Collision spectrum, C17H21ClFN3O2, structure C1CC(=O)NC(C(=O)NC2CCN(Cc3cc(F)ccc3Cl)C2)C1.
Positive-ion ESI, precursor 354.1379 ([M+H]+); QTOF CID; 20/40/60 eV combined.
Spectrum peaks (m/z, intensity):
98.060 11
107.030 4
143.006 90
210.049 2
212.064 7
229.091 6
239.075 3
240.059 2
354.139 100
CCS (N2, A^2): 185.1
